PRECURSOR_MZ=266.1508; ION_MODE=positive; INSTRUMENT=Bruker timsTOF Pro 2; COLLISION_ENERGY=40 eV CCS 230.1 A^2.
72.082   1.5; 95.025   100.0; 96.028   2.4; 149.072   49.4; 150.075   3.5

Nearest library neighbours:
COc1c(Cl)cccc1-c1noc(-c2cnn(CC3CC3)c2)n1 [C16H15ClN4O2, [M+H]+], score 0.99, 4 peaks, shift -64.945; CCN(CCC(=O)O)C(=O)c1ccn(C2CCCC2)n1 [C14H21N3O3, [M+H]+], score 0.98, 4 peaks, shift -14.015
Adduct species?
[M+H]+
Uncharged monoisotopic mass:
265.1426
Elemental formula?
C13H19N3O3
2D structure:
CC(C(=O)O)N(CC)C(=O)c1cnn(CC2CC2)c1
